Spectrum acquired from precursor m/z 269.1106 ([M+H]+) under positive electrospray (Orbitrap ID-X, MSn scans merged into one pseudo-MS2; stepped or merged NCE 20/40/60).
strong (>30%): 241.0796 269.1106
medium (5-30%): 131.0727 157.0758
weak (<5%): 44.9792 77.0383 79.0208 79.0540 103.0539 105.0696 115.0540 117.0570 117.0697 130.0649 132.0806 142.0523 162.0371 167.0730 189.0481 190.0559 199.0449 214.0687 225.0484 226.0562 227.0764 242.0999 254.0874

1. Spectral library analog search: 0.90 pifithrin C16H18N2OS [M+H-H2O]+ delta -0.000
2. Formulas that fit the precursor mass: C16H16N2S (-0.4 ppm), C8H20N4O2S2 (+2.1 ppm), C13H14F2N2O2 (+3.7 ppm); 11 CHNOPSFCl formulas within 5 ppm
3. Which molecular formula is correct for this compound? C16H16N2S
4. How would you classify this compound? Imidazoles
5. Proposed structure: c1cc(C)ccc1-c1cn2c3c(sc2n1)CCCC3
6. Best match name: Pifithrin-Beta
